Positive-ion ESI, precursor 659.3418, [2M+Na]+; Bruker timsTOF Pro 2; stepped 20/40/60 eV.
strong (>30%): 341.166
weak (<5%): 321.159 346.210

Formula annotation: C15H24F2N2O3. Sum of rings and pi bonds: 4.
